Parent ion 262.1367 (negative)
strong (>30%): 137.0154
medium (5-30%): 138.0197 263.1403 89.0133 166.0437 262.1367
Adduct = [M-H]-
Formula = C14H18FN3O
Precursor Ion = C14H17FN3O-
Smiles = O=C(Nc1ccc(F)nc1)N1CC2(CCCCC2)C1
Name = N-(6-fluoropyridin-3-yl)-2-azaspiro[3.5]nonane-2-carboxamide
Instrument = Bruker timsTOF Pro 2
Collision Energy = 40 eV
Ccs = 175.9
